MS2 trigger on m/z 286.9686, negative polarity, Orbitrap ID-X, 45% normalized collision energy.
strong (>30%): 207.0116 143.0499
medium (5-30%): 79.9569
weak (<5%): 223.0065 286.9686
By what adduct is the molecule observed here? [M-H]-. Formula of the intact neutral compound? C10H8O6S2. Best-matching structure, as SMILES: O=S(=O)(O)c1cccc2c(S(=O)(=O)O)cccc12. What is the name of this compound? 1,5-NAPHTHALENEDISULFONIC ACID.
